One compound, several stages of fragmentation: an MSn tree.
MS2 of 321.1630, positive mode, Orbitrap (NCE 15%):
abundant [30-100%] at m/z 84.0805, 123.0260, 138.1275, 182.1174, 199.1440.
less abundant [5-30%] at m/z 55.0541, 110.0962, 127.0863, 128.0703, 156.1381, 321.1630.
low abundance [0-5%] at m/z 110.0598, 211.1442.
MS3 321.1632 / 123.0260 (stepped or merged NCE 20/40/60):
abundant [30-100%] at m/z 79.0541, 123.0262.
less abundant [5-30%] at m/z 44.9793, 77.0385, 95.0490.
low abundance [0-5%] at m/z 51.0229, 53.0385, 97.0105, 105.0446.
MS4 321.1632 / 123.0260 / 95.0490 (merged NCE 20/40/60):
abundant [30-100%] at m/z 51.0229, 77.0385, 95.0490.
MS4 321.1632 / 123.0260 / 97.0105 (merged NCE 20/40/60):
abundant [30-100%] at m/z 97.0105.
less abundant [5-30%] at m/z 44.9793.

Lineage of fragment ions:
C17H25N2O2S+, minus C10H18N2O2 gives C7H7S+, minus C2H2 gives C5H5S+
adduct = [M+H]+
formula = C17H24N2O2S
smiles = N1(C(=O)NC2CC2c2ccsc2)CCC(OC2CCC2)CC1
